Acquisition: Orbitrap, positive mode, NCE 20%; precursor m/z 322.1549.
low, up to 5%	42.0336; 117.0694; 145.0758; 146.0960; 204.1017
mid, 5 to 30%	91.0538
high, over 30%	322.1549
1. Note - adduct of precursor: [M+H]+
2. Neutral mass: 321.1477
3. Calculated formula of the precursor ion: C19H20N3O2+
4. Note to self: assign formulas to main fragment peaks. 91.0538 C7H7+
5. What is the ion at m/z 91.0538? C7H7+
6. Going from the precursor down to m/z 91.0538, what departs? C12H13N3O2
7. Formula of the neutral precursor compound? C19H19N3O2
8. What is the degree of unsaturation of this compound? 12
9. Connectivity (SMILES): N1(C(=O)COCc2ccccc2)CC(n2cnc3ccccc32)C1
